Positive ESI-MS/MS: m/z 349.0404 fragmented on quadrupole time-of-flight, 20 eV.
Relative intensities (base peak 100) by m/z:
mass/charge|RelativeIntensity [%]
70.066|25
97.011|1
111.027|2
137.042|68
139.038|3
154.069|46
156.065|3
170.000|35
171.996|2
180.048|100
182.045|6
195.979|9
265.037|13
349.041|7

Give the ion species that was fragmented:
[M+H]+
What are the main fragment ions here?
180.048 C9H10NOS+; 154.069 C8H12NS+; 137.042 C8H9S+
From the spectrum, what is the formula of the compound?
C12H11F3N4OS2
Note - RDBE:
8
Notes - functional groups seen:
urea, pyrrolidine, thiophene, trifluoromethyl
Candidate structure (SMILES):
O=C(Nc1nnc(C(F)(F)F)s1)N1CCCC1c1cccs1
